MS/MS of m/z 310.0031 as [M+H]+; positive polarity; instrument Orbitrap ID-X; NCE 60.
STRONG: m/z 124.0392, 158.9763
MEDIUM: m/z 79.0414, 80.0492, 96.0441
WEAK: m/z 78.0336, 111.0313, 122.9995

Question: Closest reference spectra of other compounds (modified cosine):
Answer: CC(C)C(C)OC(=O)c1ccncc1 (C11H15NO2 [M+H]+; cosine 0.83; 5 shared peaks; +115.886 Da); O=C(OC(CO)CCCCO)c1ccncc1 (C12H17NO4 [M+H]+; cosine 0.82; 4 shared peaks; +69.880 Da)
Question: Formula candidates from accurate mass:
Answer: C14H9Cl2NO3 (-0.4 ppm), C10H10ClF2N3S2 (-4.7 ppm), C10HF6N3O2 (-4.8 ppm); 34 CHNOPSFCl formulas within 5 ppm
Question: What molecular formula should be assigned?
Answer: C14H9Cl2NO3
Question: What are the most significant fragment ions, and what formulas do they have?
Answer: 158.9763 C7H5Cl2+; 124.0392 C6H6NO2+; 96.0441 C5H6NO+; 80.0492 C5H6N+; 79.0414 C5H5N+
Question: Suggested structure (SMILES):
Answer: c1cc(C(=O)OCC(=O)c2ccc(Cl)c(Cl)c2)ccn1
